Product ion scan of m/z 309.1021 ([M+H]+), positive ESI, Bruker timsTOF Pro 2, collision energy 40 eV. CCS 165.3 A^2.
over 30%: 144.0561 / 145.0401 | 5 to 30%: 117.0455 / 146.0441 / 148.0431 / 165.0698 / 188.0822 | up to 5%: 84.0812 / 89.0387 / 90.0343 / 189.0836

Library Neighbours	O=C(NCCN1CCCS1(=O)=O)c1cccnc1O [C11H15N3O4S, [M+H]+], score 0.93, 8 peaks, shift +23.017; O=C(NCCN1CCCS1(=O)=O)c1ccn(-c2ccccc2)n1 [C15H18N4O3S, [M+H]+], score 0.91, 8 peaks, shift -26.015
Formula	C13H16N4O3S
Smiles	O=C(NCCN1CCCS1(=O)=O)c1n[nH]c2ccccc12
